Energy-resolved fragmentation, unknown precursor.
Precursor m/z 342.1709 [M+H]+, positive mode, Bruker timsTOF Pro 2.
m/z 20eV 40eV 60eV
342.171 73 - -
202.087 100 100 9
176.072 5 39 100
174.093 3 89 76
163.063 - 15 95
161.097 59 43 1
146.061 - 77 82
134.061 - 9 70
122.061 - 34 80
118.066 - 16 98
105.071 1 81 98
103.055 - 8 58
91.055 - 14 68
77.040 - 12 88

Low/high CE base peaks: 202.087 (C12H12NO2+) / 176.072 (C10H10NO2+).
Which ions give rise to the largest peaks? 202.087 C12H12NO2+; 176.072 C10H10NO2+; 174.093 C11H12NO+; 163.063 C9H9NO2+; 161.097 C11H13O+; 146.061 C9H8NO+; 134.061 C8H8NO+; 122.061 C7H8NO+. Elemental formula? C20H23NO4. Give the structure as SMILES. CCc1cccc(OCC(O)COc2ccc3c(c2)NC(=O)CC3)c1. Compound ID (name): 7-[3-(3-ethylphenoxy)-2-hydroxypropoxy]-1,2,3,4-tetrahydroquinolin-2-one.
